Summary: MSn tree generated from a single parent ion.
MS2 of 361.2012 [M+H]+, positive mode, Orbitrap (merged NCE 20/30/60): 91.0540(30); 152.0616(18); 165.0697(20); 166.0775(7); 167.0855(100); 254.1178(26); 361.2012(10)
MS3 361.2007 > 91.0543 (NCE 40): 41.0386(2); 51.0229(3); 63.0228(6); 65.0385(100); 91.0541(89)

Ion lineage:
C22H25N4O+ -(C15H18N4O)-> C7H7+
What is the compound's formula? C22H24N4O. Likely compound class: Benzene and substituted derivatives / Diphenylmethanes. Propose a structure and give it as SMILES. O=C(NCCc1cnc[nH]1)C1CN(C(c2ccccc2)c2ccccc2)C1.
